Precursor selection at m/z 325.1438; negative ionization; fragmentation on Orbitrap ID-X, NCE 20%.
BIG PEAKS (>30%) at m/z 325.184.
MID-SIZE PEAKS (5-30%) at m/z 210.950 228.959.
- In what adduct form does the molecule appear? [M+Cl]-
- Best-fit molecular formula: C15H22N4O2
